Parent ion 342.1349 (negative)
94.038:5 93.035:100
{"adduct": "[M-H]-", "formula": "C19H21NO5", "fragments": "93.035 C6H5O-", "smiles": "Cc1oc(C(=O)N2CCC(C)(C(=O)O)C2)cc1COc1ccccc1", "instrument": "Bruker timsTOF Pro 2", "collision_energy": "60 eV", "ccs": "186.9"}
